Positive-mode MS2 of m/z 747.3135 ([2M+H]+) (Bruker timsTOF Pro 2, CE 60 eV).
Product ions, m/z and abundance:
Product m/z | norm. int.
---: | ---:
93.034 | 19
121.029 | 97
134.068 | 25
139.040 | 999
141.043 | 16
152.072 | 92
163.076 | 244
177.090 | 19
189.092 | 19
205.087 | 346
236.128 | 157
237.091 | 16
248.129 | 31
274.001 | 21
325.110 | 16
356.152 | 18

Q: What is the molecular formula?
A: C20H23NO6
Q: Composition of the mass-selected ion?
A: C40H47N2O12+
Q: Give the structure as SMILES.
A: Cc1oc(CN(C)C(=O)CCc2ccc3c(c2)OCCCO3)cc1C(=O)O
